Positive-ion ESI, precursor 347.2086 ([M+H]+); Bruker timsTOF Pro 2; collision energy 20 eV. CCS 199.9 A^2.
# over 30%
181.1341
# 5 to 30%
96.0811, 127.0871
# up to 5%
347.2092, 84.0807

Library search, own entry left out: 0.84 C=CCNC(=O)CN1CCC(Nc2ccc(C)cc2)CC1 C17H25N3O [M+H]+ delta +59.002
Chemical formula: C18H26N4O3
Inferred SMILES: c1cc(C(=O)N(C)C)cnc1OC1CCN(CC(=O)NCC=C)CC1
